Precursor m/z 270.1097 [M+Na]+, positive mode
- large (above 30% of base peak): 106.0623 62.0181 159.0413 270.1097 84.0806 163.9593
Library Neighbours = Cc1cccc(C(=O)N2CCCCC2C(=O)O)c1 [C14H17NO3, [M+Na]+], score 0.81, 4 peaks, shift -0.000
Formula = C14H17NO3
Smiles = Cc1ccccc1C(=O)N1CCCCC1C(=O)O
Name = 1-(2-METHYLBENZOYL)PIPERIDINE-2-CARBOXYLIC ACID
Instrument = Orbitrap ID-X
Collision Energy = NCE 30%
